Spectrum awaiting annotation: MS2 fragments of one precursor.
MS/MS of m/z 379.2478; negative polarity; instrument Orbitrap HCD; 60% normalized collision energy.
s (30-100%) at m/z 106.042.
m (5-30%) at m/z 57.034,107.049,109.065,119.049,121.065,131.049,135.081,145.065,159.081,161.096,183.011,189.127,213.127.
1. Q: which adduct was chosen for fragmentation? [M-H]-
2. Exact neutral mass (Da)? 380.2563
3. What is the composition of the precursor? C22H35O5-
4. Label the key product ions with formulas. 213.127 C15H17O-, 189.127 C13H17O-, 145.065 C10H9O-, 131.049 C9H7O-, 121.065 C8H9O-, 119.049 C8H7O-, 109.065 C7H9O-, 106.042 C7H6O-
5. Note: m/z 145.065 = C10H9O-
6. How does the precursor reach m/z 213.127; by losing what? C7H18O4
7. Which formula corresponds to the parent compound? C22H36O5
8. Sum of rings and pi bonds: 5
9. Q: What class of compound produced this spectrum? Fatty Acyls / Fatty acids and conjugates
10. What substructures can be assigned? carboxylic acid, ketone, alcohol
11. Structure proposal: CCCCC(C)CC(O)C=CC1C(O)CC(=O)C1CCCCC=CC(=O)O
12. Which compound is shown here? Limaprost
